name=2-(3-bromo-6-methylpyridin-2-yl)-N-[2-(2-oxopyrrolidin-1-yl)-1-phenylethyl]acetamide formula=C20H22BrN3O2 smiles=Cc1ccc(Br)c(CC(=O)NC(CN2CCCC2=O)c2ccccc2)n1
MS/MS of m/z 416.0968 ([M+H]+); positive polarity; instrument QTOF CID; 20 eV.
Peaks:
**Big peaks (over 30%)** 188.1074 [C12H14NO+] 205.1339 [C12H17N2O+] 211.9710 [C8H7BrNO+] 416.0969 [C20H23BrN3O2+]
**Small peaks (up to 5%)** 183.9756 [C7H7BrN+]
Ion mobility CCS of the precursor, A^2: 191.0
